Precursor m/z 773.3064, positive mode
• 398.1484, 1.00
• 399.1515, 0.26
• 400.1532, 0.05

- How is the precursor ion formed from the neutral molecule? [2M+Na]+
- What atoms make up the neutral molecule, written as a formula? C22H21N3O3
- Instrument: Bruker timsTOF Pro 2
- Which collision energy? 20 eV
- CCS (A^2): 285.6
